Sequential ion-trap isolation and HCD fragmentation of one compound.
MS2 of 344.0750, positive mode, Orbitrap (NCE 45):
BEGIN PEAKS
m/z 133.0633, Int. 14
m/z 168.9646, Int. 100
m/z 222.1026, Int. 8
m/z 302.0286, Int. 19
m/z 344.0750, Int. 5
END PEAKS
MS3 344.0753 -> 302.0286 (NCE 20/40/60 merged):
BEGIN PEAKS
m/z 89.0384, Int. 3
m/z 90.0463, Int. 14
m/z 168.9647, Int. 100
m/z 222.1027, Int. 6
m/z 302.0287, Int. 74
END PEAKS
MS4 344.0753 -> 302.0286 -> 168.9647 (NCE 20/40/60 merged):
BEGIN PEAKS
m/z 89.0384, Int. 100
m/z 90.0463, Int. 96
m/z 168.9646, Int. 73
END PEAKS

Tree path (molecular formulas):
C17H19BrN3+ -(C3H6)-> C14H13BrN3+ -(C7H7N3)-> C7H6Br+
Which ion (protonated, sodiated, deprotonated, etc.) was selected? [M+H]+
Give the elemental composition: C17H18BrN3
Structure, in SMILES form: c12ccccc1n(CCC)c(CNc1ccc(Br)cc1)n2
